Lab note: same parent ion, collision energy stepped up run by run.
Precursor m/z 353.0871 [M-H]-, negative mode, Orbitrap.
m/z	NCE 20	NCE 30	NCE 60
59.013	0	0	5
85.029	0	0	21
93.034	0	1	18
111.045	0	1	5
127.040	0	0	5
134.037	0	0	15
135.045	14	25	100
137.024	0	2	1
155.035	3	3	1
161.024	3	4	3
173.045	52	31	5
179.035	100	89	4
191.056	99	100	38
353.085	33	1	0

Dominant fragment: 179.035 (C9H7O4-) at low energy, 135.045 (C8H7O2-) at high energy.
1. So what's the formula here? C16H18O9
2. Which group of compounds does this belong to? Alcohols and polyols
3. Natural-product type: Shikimates and Phenylpropanoids / Phenylpropanoids (C6-C3) / Cinnamic acids and derivatives
4. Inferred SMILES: O=C(C=Cc1ccc(O)c(O)c1)OC1CC(O)(C(=O)O)CC(O)C1O
5. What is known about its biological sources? Malus pumila, Malus domestica, among others
